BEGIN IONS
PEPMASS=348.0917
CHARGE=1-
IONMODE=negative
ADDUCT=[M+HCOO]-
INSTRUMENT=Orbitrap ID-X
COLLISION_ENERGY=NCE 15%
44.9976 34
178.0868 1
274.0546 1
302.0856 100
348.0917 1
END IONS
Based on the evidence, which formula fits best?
C16H17NO3S
Which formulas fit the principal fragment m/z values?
302.0856 C16H16NO3S-
functional_groups:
amide, alcohol, benzene ring, thiophene
Structure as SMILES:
O=C(Cc1cccs1)NCC1(O)CCOc2ccccc21
